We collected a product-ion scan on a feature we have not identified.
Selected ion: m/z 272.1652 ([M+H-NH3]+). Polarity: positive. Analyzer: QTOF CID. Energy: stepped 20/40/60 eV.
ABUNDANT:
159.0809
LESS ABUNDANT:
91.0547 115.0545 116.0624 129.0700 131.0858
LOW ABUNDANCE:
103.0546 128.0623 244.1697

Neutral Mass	288.1838
Precursor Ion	C17H22NO2+
Formula	C17H24N2O2
Rdbe	7
Smiles	CC(C)(C)C(NC(=O)c1ccc(C)c2c1CCC2)C(N)=O
Name	(2S)-3,3-dimethyl-2-[(7-methyl-2,3-dihydro-1H-inden-4-yl)formamido]butanamide
